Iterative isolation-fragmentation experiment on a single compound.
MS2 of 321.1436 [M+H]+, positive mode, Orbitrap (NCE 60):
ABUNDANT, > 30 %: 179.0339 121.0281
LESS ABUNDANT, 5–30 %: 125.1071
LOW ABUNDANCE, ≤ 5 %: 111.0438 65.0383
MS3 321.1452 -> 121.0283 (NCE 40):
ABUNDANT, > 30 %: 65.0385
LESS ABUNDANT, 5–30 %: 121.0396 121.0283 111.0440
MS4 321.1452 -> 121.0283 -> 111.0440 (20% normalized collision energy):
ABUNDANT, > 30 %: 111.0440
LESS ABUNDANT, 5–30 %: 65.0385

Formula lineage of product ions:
C16H21N2O5+ -(C9H16N2O3)-> C7H5O2+
{"formula": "C16H20N2O5", "smiles": "NC(=O)C1CCCC(NC(=O)c2ccc(OCC(=O)O)cc2)C1"}
